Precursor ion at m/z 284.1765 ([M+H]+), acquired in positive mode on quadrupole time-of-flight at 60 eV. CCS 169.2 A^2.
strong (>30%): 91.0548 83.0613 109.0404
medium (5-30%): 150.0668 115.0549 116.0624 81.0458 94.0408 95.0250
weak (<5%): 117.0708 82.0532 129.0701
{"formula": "C17H21N3O", "smiles": "Cn1nccc1C(=O)NCC1(Cc2ccccc2)CCC1"}
